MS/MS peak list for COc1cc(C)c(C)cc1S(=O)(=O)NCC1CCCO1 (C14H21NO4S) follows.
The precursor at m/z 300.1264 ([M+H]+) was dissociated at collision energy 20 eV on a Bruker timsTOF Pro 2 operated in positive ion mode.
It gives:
mass = 84.0808 | ab = 370 | assignment = C5H10N+
mass = 85.0648 | ab = 65 | assignment = C5H9O+
mass = 105.0700 | ab = 102 | assignment = C8H9+
mass = 107.0857 | ab = 119 | assignment = C8H11+
mass = 109.9907 | ab = 27
mass = 135.0807 | ab = 107 | assignment = C9H11O+
mass = 151.0760 | ab = 147
mass = 164.0384 | ab = 157 | assignment = C5H10NO3S+
mass = 183.0478 | ab = 55 | assignment = C9H11O2S+
mass = 199.0433 | ab = 1000 | assignment = C9H11O3S+
mass = 201.0411 | ab = 72
mass = 300.1264 | ab = 120 | assignment = C14H22NO4S+
